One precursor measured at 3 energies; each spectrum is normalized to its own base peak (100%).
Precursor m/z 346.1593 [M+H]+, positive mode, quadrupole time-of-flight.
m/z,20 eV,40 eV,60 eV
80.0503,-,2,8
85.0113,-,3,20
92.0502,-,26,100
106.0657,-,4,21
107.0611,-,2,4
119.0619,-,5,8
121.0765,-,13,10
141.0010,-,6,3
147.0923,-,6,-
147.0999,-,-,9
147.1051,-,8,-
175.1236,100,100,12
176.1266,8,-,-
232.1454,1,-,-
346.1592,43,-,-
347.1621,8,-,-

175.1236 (C11H15N2+) is most intense at low collision energy but is overtaken by 92.0502 (C6H6N+) at high collision energy.
{"fragments": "175.1236 C11H15N2+; 121.0765 C7H9N2+; 106.0657 C7H8N+; 92.0502 C6H6N+; 85.0113 C4H5S+", "formula": "C18H23N3O2S", "smiles": "C1CN(Cc2ccncc2)CCC1N(C)C(=O)c1ccc(SC)o1"}
